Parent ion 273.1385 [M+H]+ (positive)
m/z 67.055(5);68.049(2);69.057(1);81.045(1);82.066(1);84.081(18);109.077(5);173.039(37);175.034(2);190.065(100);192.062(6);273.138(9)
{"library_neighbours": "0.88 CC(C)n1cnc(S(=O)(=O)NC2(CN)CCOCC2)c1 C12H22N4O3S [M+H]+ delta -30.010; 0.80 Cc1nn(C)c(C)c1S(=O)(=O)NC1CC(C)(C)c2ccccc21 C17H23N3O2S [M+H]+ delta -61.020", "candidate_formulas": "C9H14F2N8 (+1.0 ppm), C11H20N4O2S (+1.9 ppm), C18H21Cl (-7.2 ppm); 16 CHNOPSFCl formulas within 10 ppm", "formula": "C11H20N4O2S", "fragments": "190.065 C6H12N3O2S+; 173.039 C6H9N2O2S+; 109.077 C6H9N2+; 84.081 C5H10N+; 67.055 C5H7+", "smiles": "S(=O)(=O)(NC(CN)C1CC1)c1cn(CC)c(C)n1", "instrument": "Bruker timsTOF Pro 2", "collision_energy": "20/40/60 eV combined", "ccs": "163.1"}
